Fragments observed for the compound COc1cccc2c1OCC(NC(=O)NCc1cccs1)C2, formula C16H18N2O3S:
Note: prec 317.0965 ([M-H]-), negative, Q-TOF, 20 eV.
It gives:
over 30%: [155.029 [C6H7N2OS-], 178.087 [C10H12NO2-], 302.074 [C15H14N2O3S-], 317.097 [C16H17N2O3S-]]
5 to 30%: [112.023 [C5H6NS-], 122.039 [C7H6O2-], 163.063 [C9H9NO2-], 274.090 [C15H16NO2S-]]
Ion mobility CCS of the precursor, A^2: 177.1
